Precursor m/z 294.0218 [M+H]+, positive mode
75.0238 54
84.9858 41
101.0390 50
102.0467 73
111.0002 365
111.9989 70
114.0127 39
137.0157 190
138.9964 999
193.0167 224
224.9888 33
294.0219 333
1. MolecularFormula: C11H8ClN5OS
2. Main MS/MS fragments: 224.9888 C9H6ClN2OS+; 193.0167 C9H6ClN2O+; 114.0127 C3H4N3S+; 111.0002 C6H4Cl+; 84.9858 C2HN2S+; 75.0238 C6H3+
3. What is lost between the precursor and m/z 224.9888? C2H3N3
4. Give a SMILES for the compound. Clc1ccc(-c2nnc(CSc3nnc[nH]3)o2)cc1
5. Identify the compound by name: 2-(4-chlorophenyl)-5-[(4H-1,2,4-triazol-3-ylsulfanyl)methyl]-1,3,4-oxadiazole
6. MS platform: Bruker timsTOF Pro 2
7. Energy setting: 20/40/60 eV combined
8. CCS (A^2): 167.4
